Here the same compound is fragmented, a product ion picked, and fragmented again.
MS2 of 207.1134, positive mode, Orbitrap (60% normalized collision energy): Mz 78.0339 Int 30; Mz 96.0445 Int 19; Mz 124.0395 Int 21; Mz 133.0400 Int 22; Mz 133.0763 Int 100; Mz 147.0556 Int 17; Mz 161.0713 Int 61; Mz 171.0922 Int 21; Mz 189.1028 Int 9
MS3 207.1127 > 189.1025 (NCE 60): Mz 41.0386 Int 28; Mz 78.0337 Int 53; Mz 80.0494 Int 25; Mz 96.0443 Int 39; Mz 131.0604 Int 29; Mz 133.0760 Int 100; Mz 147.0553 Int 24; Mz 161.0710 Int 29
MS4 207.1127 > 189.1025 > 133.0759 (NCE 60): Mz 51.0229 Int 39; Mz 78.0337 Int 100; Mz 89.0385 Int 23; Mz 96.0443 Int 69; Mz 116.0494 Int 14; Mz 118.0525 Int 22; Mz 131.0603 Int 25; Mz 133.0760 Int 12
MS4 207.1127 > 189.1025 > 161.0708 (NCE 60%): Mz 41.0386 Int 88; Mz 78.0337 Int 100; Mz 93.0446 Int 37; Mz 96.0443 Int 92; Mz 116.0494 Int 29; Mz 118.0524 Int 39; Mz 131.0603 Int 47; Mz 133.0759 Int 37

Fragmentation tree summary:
C11H15N2O2+ -(H2O)-> C11H13N2O+ -(C3H4O)-> C8H9N2+
C11H15N2O2+ -(H2O)-> C11H13N2O+ -(C2H4)-> C9H9N2O+
Q: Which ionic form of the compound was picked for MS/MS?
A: [M+H]+
Q: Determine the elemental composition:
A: C11H14N2O2
Q: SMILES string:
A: C1CCCN(c2ncccc2C(=O)O)C1
Q: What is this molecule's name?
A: 2-Piperidinonicotinic acid
